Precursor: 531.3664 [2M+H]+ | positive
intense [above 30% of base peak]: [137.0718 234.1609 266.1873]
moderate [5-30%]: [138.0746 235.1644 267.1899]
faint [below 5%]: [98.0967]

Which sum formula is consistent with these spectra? C14H23N3O2. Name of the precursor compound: 1-(3-ethyl-1-methyl-1H-pyrazole-4-carbonyl)-4-methoxy-4-methylpiperidine. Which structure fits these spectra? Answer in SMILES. CCc1nn(C)cc1C(=O)N1CCC(C)(OC)CC1. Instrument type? Bruker timsTOF Pro 2. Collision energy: 40 eV. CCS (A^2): 229.1.
